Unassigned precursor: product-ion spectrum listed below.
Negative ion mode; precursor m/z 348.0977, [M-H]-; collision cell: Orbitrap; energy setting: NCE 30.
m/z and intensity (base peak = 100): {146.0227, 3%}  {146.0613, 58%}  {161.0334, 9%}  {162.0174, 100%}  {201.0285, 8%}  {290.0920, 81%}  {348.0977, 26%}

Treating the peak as [M-H]- leaves a neutral of 348.0977 + 1.0073 = 349.1050 Da.
Only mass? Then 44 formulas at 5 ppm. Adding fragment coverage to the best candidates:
C14H15F4N3O3 +0.1 ppm, 100%
C12H12FN9O3 +0.8 ppm, 100%
C13H20ClN3O6 +2.6 ppm, 100%
C17H14F3N3O2 +3.3 ppm, 100%
C15H11N9O2 +4.0 ppm, 100%
C17H14F3N3O2 and C15H11N9O2 explain the fragments about equally well. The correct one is C17H14F3N3O2 (+3.3 ppm, RDBE 11).
Formulas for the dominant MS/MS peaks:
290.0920 C15H11F3N3-, loss of C2H2O2
201.0285 C8H4F3N2O-, loss of C9H9NO
161.0334 C6H4F3N2-, loss of C11H9NO2
146.0613 C9H8NO-, loss of C8H5F3N2O
Fragments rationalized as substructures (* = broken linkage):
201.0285 *CC(=O)Nc1ccc(C(F)(F)F)nc1
161.0334 *Nc1ccc(C(F)(F)F)nc1
146.0613 *Oc1cccc2c1ccn2C
Spectrum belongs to EiM08-38345 (C17H14F3N3O2); structure given as c12cccc(OCC(=O)Nc3ccc(C(F)(F)F)nc3)c1ccn2C.
